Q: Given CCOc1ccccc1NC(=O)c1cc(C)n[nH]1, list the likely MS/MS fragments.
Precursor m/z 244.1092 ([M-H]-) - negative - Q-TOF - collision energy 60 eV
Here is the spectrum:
# TALL (above 30% of base peak)
107.0381 134.0258
# MEDIUM (5-30%)
102.0374 106.0429 114.0368 117.0460
# SHORT (below 5%)
143.0607 155.0465
